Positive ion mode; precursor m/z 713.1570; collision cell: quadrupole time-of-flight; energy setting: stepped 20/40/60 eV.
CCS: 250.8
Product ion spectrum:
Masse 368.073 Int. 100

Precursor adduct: [2M+Na]+. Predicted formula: C18H16FNO3S.
